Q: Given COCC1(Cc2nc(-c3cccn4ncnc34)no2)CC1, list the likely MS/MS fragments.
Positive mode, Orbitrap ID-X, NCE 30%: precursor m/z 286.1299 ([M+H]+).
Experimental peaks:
# weak (up to 5%)
170.0713
# medium (5 to 30%)
67.0177 [C4H3O+] 67.0541 [C5H7+] 85.0647 [C5H9O+] 92.0494 93.0572 95.0490 134.0587 145.0509 186.0410 [C8H4N5O+] 197.0821 199.0978 209.0822 212.0930 [C11H10N5+] 239.0802 286.1296 [C14H16N5O2+]
# strong (over 30%)
82.0650 160.0617 [C7H6N5+] 226.1087 [C12H12N5+] 254.1036 [C13H12N5O+]
